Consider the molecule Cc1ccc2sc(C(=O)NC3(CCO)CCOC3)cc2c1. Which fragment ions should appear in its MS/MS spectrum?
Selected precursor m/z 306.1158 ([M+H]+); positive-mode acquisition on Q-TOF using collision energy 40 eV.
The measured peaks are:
(97.0653 3)[C6H9O+] (103.0553 3) (134.0195 3)[C8H6S+] (147.0272 20)[C9H7S+] (149.0428 18)[C9H9S+] (174.0379 2)[C10H8NS+] (175.0221 100)[C10H7OS+] (192.0483 3)[C10H10NOS+]
